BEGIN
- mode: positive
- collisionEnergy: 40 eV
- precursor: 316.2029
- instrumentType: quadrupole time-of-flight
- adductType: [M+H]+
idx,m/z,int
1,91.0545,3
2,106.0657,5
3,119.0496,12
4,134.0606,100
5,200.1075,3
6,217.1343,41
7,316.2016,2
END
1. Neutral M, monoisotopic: 315.1947
2. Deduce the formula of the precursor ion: C18H26N3O2+
3. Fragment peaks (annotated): 217.1343 C13H17N2O+; 134.0606 C8H8NO+; 119.0496 C8H7O+; 106.0657 C7H8N+
4. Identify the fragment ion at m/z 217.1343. C13H17N2O+
5. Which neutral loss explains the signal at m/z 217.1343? C5H9NO
6. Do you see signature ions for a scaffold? 91.0545 = benzyl/tropylium
7. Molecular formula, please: C18H25N3O2
8. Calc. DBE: 8
9. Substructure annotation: amide, lactam, tertiary amine, benzene ring, piperidine
10. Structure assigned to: 3-({2-oxo-[1,3'-bipiperidin]-1'-yl}methyl)benzamide
11. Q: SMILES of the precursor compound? NC(=O)c1cccc(CN2CCCC(N3CCCCC3=O)C2)c1
